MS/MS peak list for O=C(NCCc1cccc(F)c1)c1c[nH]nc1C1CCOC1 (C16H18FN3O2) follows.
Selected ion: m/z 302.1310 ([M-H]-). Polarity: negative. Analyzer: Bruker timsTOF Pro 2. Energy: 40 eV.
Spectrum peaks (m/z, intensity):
>30%: m/z 107.0619 [C6H7N2-], 137.0720 [C7H9N2O-]
5-30%: m/z 109.0458 [C7H6F-], 150.0673 [C7H8N3O-], 162.0666 [C8H8N3O-], 180.0771 [C8H10N3O2-]
<5%: m/z 302.1319 [C16H17FN3O2-]
